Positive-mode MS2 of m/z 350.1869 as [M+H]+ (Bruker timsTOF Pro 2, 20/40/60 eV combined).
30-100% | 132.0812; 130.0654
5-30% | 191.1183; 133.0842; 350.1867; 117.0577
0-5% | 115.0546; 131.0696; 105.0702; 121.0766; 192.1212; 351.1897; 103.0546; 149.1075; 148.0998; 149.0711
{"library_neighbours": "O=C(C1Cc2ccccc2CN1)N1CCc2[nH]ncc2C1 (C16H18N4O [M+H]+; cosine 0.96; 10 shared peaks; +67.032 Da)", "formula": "C21H23N3O2", "fragments": "191.1183 C11H15N2O+, 132.0812 C9H10N+, 130.0654 C9H8N+, 117.0577 C8H7N+, 115.0546 C9H7+", "name": "N-(1-acetyl-1,2,3,4-tetrahydroquinolin-6-yl)-1,2,3,4-tetrahydroisoquinoline-3-carboxamide", "smiles": "CC(=O)N1CCCc2cc(NC(=O)C3Cc4ccccc4CN3)ccc21"}
